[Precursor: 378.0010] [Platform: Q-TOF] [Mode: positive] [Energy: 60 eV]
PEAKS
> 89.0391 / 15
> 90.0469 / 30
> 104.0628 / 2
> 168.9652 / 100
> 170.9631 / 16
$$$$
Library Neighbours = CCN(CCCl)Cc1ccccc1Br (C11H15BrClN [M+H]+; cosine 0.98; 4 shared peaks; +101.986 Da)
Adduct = [M+H]+
Neutral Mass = 376.9933
Formula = C13H16BrNO5S
Groups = ester, amide, sulfone, methoxy, benzene ring, aryl bromide
Smiles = COC(=O)CCNC(=O)CS(=O)(=O)Cc1cccc(Br)c1
